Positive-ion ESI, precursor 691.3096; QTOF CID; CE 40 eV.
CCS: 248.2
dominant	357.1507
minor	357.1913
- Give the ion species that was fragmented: [2M+Na]+
- Elemental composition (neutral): C17H20F2N4O
